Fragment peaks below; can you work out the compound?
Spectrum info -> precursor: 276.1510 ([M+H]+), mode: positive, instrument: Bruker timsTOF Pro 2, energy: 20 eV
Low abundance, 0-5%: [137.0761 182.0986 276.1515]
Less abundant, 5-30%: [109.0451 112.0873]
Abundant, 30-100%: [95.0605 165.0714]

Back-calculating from [M+H]+, 276.1510 - 1.0073 yields a neutral mass of 275.1437 Da.
Formula: C15H18FN3O, +1.2 ppm, RDBE 8 (one of 12 candidates at 10 ppm).
How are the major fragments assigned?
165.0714 C10H10FO+, loss of C5H9N3
137.0761 C9H10F+, loss of C6H9N3O
112.0873 C5H10N3+, loss of C10H9FO
109.0451 C7H6F+, loss of C8H13N3O; fluorobenzyl
95.0605 C5H7N2+, loss of C10H12FNO
Likely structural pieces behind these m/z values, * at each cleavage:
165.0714 *C1CCCOc2ccc(F)cc21
112.0873 *NCc1c[nH]nc1C
95.0605 *Cc1c[nH]nc1C
Best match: Cc1n[nH]cc1CNC1CCCOc2ccc(F)cc21 [C15H18FN3O]
